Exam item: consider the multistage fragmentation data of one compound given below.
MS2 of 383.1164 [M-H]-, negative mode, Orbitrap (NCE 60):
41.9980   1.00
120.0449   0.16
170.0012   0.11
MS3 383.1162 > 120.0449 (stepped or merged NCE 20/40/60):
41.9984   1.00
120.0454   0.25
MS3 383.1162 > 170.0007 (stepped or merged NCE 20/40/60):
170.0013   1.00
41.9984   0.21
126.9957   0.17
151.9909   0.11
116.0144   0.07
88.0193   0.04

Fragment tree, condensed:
C21H20ClN2O3- -(C14H14ClNO2)-> C7H6NO-
C21H20ClN2O3- -(C14H15NO)-> C7H5ClNO2-
formula: C21H21ClN2O3
smiles: COc1cc(Cl)ccc1C(=O)N1CC2CC(NC(=O)c3ccccc3)C1C2
